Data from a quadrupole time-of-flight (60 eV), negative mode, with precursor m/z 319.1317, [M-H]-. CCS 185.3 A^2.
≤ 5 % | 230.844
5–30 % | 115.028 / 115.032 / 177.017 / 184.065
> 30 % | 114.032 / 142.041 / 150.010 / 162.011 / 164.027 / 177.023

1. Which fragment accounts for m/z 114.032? C8H4N-
2. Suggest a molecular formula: C16H21ClN4O
3. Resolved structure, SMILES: CN1CCN(C(=O)Cc2c[nH]c3cc(Cl)ccc23)C(CN)C1
